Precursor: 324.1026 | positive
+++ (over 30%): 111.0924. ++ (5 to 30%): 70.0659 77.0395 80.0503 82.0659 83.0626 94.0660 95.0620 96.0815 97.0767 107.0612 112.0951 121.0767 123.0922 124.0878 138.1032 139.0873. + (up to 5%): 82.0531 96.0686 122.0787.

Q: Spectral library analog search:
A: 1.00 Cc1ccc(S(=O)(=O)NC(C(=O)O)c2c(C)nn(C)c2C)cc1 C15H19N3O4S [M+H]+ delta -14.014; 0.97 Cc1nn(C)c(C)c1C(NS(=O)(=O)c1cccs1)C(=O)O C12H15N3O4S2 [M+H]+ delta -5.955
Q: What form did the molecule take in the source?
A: [M+H]+
Q: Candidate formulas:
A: C12H20ClFN3O2P (-3.9 ppm), C14H17N3O4S (+4.2 ppm), C9H17F4N3O3S (+8.2 ppm); 64 CHNOPSFCl formulas within 10 ppm
Q: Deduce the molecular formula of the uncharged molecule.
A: C14H17N3O4S
Q: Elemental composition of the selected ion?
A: C14H18N3O4S+
Q: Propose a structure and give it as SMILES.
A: Cc1nn(C)c(C)c1C(NS(=O)(=O)c1ccccc1)C(=O)O
Q: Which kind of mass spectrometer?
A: Bruker timsTOF Pro 2
Q: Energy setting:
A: 60 eV
Q: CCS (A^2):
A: 173.3
